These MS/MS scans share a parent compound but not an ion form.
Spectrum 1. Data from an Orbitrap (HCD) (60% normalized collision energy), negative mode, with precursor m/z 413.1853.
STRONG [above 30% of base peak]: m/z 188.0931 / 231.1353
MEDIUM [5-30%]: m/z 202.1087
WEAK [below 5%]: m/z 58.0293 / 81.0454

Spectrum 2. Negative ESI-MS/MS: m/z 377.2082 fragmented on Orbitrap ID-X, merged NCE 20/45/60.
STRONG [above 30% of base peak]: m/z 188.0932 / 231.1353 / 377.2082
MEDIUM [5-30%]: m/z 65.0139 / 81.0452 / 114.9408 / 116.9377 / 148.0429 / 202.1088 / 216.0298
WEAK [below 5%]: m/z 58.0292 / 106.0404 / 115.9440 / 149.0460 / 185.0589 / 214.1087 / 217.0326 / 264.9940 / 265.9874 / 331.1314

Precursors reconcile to 378.2159 from 413.1853 as [M+Cl]-; 378.2155 from 377.2082 as [M-H]-.
{"formula": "C21H26N6O", "fragments": "from the [M+Cl]- precursor, 231.1353 C11H15N6-; 202.1087 C10H12N5-; 188.0931 C9H10N5-; 81.0454 C4H5N2-; 58.0293 C2H4NO-", "smiles": "Cc1nc(NCCNC(=O)CCCc2ccccc2)cc(-n2ccnc2C)n1"}
